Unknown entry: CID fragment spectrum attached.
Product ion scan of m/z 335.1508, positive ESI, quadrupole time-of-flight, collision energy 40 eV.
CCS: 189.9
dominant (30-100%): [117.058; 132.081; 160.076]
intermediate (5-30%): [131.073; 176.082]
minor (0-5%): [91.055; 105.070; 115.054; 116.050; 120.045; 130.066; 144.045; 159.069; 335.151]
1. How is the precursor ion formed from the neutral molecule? [M+H]+
2. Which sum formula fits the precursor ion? C19H19N4O2+
3. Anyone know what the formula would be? C19H18N4O2
4. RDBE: 13
5. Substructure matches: ester; benzene ring; pyridine
6. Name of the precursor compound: 4-(1-methyl-1H-1,2,4-triazol-3-yl)phenyl 2-cyclopropyl-6-methylpyridine-3-carboxylate
7. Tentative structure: Cc1ccc(C(=O)Oc2ccc(-c3ncn(C)n3)cc2)c(C2CC2)n1
